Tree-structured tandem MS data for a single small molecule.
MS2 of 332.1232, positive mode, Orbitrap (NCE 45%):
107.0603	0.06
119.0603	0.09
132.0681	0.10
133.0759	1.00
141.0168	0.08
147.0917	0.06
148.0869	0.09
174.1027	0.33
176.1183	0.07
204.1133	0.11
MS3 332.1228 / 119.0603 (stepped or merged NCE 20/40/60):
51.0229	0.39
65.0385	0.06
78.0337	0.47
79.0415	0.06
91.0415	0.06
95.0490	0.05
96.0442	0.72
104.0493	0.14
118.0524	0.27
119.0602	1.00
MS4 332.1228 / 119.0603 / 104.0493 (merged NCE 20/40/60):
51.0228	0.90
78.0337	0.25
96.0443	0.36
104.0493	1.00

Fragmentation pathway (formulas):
C17H19FN3OS+, minus C10H12FNOS gives C7H7N2+, minus HN gives C7H6N+
- State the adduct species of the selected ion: [M+H]+
- Neutral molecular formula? C17H18FN3OS
- What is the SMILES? CN(C(=O)CSc1ccc(F)cc1)C1CN(c2ccccn2)C1
